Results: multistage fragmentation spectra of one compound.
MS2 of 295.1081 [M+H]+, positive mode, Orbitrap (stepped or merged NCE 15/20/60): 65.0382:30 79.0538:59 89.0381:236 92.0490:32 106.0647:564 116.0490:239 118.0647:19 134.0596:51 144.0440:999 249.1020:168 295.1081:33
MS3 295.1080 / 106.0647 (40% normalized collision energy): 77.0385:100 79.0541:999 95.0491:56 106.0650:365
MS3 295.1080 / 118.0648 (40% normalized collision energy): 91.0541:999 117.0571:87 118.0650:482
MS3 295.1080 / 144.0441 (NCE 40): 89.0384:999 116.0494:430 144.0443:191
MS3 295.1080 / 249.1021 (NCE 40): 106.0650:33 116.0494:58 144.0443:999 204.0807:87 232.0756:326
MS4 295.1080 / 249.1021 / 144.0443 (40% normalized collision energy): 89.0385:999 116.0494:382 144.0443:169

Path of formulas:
C17H15N2O3+, minus C10H7NO3 gives C7H8N+
C17H15N2O3+, minus C9H7NO3 gives C8H8N+
C17H15N2O3+, minus C8H9NO2 gives C9H6NO+
C17H15N2O3+, minus CH2O2 gives C16H13N2O+, minus C7H7N gives C9H6NO+
{"formula": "C17H14N2O3", "smiles": "O=C(NC(C(=O)O)c1ccccc1)c1cc2ccccc2[nH]1"}
